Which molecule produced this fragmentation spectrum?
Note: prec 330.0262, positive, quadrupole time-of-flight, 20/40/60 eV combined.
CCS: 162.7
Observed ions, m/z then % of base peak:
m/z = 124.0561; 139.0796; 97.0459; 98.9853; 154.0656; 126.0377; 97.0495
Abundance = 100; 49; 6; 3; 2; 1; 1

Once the [M+H]+ adduct is accounted for, M = 330.0262 - 1.0073 = 329.0189 Da.
Against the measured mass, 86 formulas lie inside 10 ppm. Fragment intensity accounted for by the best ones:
C16H9ClFN3S -0.2 ppm, 100%
C13H12FNO4S2 -0.8 ppm, 98%
C8H13ClFN5O2S2 +1.8 ppm, 100%
C12H10F2N3O2PS -3.1 ppm, 100%
Equal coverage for C13H12FNO4S2 and C16H9ClFN3S in the MS/MS; the formula we report is C13H12FNO4S2 (-0.8 ppm, RDBE 8).
Going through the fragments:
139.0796 C8H10FN+, loss of C5H3O4S2
124.0561 C7H7FN+, loss of C6H6O4S2
97.0459 C6H6F+, loss of C7H7NO4S2
Fragment-to-structure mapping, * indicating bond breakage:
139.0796 *N(CC)c1cccc(F)c1
124.0561 *CN(*)c1cccc(F)c1
97.0459 *c1cccc(F)c1
Formula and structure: C13H12FNO4S2; CCN(c1cccc(F)c1)S(=O)(=O)c1cc(C(=O)O)cs1
